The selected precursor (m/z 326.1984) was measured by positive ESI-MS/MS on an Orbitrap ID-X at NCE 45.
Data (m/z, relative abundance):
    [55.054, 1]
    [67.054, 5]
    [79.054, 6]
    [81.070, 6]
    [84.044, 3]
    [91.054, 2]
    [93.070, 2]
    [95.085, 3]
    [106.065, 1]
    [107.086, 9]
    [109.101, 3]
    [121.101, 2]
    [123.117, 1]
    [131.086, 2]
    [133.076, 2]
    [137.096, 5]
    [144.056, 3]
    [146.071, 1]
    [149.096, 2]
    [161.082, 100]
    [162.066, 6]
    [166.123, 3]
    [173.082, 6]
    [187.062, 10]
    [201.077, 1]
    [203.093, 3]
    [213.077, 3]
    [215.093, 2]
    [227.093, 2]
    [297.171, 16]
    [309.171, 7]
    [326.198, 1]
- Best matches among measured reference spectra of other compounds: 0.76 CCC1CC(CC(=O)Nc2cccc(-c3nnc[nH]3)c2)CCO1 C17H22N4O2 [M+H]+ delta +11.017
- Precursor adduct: [M+H]+
- Monoisotopic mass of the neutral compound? 325.1903
- Formula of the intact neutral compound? C18H23N5O
- Fragment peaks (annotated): 297.171 C17H21N4O+; 187.062 C9H7N4O+; 161.082 C8H9N4+
- Loss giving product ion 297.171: CH3N
- Which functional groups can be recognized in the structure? amide, secondary amine, pyridine, pyrrolidine, pyrazole
- Annotated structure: O=C(CC1CNC2CCCCC12)Nc1cncc(-c2ccn[nH]2)c1
